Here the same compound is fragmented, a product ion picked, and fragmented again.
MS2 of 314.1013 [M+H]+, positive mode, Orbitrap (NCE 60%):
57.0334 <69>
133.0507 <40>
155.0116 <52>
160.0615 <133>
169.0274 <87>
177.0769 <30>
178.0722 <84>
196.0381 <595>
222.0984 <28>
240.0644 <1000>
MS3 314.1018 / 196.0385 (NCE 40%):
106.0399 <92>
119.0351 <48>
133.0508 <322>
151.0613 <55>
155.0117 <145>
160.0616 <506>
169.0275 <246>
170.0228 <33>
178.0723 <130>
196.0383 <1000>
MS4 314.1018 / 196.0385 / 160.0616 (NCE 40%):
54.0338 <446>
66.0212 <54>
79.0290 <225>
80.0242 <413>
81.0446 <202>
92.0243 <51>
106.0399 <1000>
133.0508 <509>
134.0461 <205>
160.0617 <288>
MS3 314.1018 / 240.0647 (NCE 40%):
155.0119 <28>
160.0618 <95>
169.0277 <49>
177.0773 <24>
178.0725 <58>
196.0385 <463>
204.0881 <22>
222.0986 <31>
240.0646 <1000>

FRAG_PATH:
C12H17ClN5O3+, minus C5H10O3 gives C7H7ClN5+, minus ClH gives C7H6N5+
C12H17ClN5O3+, minus C3H6O2 gives C9H11ClN5O+
FORMULA	C12H16ClN5O3
NAME	3-[6-chloro-8-(4-morpholinyl)-3H-purin-3-yl]-1,2-propanediol
SMILES	OCC(O)Cn1cnc(Cl)c2nc(N3CCOCC3)nc1-2
